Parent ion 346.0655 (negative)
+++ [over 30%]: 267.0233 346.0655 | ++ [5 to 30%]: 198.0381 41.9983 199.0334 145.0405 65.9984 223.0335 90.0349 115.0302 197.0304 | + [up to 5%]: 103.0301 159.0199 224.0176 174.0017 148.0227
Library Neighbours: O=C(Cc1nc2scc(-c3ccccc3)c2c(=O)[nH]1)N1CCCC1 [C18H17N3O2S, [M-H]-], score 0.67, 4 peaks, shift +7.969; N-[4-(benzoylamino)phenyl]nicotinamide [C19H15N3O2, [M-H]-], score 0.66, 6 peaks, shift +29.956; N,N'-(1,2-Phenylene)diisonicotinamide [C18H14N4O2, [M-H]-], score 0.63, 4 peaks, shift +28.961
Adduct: [M-H]-
Neutral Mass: 347.0728
Candidate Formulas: C19H13N3O2S (-0.2 ppm), C12H18F4NO2PS (-1.2 ppm), C11H17N5O4S2 (+1.7 ppm), C13H19Cl2N5S (-3.0 ppm), C20H14NO3P (+4.7 ppm); 52 CHNOPSFCl formulas within 5 ppm
Formula: C19H13N3O2S
Fragments: 267.0233 C14H7N2O2S-, 224.0176 C13H6NOS-, 223.0335 C13H7N2S-, 198.0381 C12H8NS-, 197.0304 C12H7NS-, 103.0301 C6H3N2-, 90.0349 C6H4N-, 41.9983 CNO-
Rdbe: 15
Groups: amide, phenol, benzene ring, pyridine, thiazole
Smiles: O=C(Nc1ccc(-c2nc3ccccc3s2)c(O)c1)c1cccnc1
Instrument: Orbitrap ID-X, MSn scans merged into one pseudo-MS2
Collision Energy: NCE 20/40/60 merged
